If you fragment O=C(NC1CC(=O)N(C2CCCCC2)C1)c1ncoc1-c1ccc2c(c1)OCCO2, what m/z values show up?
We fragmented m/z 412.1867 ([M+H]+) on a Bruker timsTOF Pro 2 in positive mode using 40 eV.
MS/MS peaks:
m/z	Intensität
230.045	100
166.124	50
202.051	29
84.045	25
174.056	20
147.045	3
220.062	3
163.040	3
Collision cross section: 201.1
